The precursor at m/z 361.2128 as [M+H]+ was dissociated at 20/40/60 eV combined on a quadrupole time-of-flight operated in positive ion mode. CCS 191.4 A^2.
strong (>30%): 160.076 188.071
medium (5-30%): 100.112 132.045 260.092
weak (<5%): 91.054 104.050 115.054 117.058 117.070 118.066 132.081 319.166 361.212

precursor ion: C20H29N2O4+
fragments: 260.092 C14H14NO4+; 188.071 C11H10NO2+; 160.076 C10H10NO+
formula: C20H28N2O4
groups: ester; amide; lactam; benzene ring
smiles: CC(OC(=O)c1cccc(N2CCCC2=O)c1)C(=O)N(C(C)C)C(C)C
